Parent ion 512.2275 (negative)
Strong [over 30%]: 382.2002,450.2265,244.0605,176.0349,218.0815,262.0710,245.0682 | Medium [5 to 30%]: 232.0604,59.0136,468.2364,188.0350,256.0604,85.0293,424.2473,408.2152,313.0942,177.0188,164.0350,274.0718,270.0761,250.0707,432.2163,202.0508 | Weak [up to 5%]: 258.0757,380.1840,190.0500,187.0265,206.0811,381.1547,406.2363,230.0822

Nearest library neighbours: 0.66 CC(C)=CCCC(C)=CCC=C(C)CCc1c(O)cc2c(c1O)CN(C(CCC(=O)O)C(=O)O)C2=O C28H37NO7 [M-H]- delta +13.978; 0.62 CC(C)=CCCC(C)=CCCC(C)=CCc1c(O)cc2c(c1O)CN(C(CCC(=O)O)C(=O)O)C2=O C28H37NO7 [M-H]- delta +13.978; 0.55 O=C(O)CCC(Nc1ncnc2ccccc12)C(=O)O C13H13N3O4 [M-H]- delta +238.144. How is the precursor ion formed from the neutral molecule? [M-H]-. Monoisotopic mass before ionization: 513.2363. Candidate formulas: C23H35F4NO7 (-0.4 ppm), C22H31ClF3N9 (+0.9 ppm), C28H35NO8 (-2.9 ppm); 122 CHNOPSFCl formulas within 5 ppm. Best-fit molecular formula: C28H35NO8. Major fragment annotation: 468.2364 C27H34NO6-; 450.2265 C27H32NO5-; 382.2002 C23H28NO4-; 262.0710 C13H12NO5-; 244.0605 C13H10NO4-; 232.0604 C12H10NO4-; 218.0815 C12H12NO3-; 59.0136 C2H3O2-. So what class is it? Amino acids, peptides, and analogues. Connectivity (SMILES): CC(C)=CCCC1(C)Oc2cc3c(c4c2C2C(O4)C(C)(O)CCC21)CN(C(CCC(=O)O)C(=O)O)C3=O. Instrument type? Orbitrap ID-X. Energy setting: NCE 45%.
